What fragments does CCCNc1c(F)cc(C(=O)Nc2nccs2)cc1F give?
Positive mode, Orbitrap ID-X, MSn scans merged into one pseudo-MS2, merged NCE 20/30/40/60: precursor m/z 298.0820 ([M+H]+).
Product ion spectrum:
57.0135 ... 7
101.0197 ... 7
108.0243 ... 25 [C6H3FN+]
126.0349 ... 6
128.0305 ... 27 [C6H4F2N+]
141.0384 ... 9 [C7H5F2N+]
156.0254 ... 55 [C7H4F2NO+]
198.0725 ... 100 [C10H10F2NO+]
